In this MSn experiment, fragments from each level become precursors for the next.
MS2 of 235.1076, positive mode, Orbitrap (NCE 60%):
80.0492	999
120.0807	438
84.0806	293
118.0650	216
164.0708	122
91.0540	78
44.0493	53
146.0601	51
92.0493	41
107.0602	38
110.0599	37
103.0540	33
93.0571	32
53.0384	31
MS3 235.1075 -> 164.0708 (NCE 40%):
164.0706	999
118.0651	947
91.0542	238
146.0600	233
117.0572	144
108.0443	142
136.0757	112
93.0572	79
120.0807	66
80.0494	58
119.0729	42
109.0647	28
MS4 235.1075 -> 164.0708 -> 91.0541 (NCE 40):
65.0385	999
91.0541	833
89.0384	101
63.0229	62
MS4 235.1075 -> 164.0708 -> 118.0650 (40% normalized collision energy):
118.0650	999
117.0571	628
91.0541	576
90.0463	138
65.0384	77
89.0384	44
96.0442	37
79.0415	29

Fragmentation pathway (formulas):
C12H15N2O3+ -(C3H5NO)-> C9H10NO2+ -(CH2O2)-> C8H8N+
1. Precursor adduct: [M+H]+
2. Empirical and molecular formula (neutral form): C12H14N2O3
3. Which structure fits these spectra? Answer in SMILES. O=C1CC(C(=O)O)C(c2cccnc2)N1CC
